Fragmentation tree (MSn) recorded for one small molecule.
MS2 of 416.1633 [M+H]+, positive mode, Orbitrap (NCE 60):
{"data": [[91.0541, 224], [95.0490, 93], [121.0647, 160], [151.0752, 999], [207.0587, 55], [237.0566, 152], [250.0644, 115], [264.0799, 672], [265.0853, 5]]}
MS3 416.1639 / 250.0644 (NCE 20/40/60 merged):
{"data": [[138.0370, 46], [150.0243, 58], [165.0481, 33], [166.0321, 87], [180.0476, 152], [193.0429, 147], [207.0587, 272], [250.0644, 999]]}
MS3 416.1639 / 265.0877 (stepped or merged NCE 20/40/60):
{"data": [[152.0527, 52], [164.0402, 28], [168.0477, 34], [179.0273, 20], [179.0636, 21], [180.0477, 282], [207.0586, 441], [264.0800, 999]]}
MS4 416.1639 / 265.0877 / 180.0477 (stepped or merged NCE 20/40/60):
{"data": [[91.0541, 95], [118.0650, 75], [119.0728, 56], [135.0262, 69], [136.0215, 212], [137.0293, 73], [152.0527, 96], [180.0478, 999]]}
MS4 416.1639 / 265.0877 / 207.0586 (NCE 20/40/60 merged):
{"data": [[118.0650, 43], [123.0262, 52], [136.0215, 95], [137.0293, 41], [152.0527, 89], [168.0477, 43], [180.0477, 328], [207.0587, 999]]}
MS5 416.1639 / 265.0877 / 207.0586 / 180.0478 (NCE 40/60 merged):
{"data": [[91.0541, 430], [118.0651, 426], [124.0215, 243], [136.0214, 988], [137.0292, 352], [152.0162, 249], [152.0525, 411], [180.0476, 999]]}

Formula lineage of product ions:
C21H26N3O4S+, minus C10H14O2 gives C11H12N3O2S+
C21H26N3O4S+, minus C9H11O2 gives C12H15N3O2S+
{"formula": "C21H25N3O4S", "smiles": "c1c(CSc2c(CCC)cnc3c2c(=O)n(C)c(=O)n3C)cc(OC)cc1OC"}
